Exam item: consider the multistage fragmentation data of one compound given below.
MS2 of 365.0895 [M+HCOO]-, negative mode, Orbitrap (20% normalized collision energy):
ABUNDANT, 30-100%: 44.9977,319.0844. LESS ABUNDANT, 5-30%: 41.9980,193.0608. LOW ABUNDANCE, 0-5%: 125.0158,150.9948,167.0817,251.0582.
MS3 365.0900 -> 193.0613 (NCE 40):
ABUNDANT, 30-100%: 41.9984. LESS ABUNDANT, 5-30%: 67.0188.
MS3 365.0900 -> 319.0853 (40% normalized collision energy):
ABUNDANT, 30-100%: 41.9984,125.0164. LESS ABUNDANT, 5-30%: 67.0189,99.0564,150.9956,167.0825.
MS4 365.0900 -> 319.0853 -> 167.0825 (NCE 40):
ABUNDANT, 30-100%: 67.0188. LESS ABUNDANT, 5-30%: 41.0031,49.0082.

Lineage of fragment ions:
C17H18ClN2O5- -(C8H9ClO2)-> C9H9N2O3-
C17H18ClN2O5- -(CH2O2)-> C16H16ClN2O3- -(C8H5ClO)-> C8H11N2O2-
formula: C16H17ClN2O3
smiles: O=C(Cc1ccc(Cl)cc1)NCCCNC(=O)c1ccco1
